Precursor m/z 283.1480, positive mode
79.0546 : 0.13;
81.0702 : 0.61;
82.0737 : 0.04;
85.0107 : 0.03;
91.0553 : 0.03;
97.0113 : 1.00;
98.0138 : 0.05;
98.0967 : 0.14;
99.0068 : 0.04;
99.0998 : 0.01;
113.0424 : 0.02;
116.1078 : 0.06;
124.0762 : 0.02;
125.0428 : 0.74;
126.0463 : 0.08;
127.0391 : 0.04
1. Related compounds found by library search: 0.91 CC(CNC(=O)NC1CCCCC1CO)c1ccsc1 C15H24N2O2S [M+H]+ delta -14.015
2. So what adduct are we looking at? [M+H]+
3. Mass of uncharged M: 282.1402
4. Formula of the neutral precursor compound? C14H22N2O2S
5. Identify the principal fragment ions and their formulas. 125.0428 C7H9S+; 116.1078 C6H14NO+; 98.0967 C6H12N+; 97.0113 C5H5S+; 81.0702 C6H9+; 79.0546 C6H7+
6. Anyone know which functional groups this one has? alcohol; urea; thiophene
7. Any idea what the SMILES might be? CC(CNC(=O)NCC1CCC(O)C1)c1ccsc1
8. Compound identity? 3-[(3-hydroxycyclopentyl)methyl]-1-[2-(thiophen-3-yl)propyl]urea
9. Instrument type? Bruker timsTOF Pro 2
10. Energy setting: 40 eV
11. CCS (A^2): 162.2
